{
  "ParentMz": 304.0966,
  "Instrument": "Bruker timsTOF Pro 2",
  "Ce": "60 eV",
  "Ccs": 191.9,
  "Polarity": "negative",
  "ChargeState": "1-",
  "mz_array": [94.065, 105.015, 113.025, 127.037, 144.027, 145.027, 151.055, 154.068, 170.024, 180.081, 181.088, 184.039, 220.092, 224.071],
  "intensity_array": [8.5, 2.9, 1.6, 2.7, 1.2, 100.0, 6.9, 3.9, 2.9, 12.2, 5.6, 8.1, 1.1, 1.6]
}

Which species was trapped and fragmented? [M-H]-. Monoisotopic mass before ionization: 305.1039. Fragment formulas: 181.088 C13H11N-; 180.081 C13H10N-; 145.027 C7H4F3-; 94.065 C6H8N-. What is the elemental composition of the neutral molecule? C14H15F4NO2. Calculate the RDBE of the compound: 6. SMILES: O=C(O)C1(CF)CCN(Cc2cccc(C(F)(F)F)c2)C1.
